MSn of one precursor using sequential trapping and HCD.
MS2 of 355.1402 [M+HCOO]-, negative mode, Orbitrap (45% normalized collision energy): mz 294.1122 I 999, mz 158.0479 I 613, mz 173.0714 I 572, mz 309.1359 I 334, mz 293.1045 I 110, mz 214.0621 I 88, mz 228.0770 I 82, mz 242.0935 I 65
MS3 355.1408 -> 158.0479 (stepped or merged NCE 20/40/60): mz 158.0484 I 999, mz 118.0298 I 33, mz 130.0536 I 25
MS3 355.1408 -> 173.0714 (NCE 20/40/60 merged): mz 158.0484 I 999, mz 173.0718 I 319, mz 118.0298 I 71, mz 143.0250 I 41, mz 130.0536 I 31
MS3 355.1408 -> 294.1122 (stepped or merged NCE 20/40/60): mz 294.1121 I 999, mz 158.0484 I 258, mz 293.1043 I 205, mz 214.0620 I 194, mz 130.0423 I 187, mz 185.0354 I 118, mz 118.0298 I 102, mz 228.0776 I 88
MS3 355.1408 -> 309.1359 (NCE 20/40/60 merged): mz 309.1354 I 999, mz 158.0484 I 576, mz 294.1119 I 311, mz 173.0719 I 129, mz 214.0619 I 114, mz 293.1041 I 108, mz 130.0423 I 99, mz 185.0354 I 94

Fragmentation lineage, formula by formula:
C18H19N4O4- -(C9H13N2O3)-> C9H6N2O-
C18H19N4O4- -(C8H10N2O3)-> C10H9N2O-
C18H19N4O4- -(CH2O2)-> C17H17N4O2-
formula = C17H18N4O2
smiles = COc1ccc(-c2[nH]ncc2C(=O)NCCn2cccc2)cc1
